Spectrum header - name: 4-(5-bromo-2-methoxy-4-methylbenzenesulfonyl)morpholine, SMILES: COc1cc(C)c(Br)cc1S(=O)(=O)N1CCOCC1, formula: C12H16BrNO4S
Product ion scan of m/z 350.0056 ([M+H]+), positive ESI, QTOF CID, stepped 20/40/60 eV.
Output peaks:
strong (>30%): 86.060 89.039 90.046 91.054 92.062 120.057 168.965 262.938 350.007
medium (5-30%): 77.039 108.057 170.980 198.974
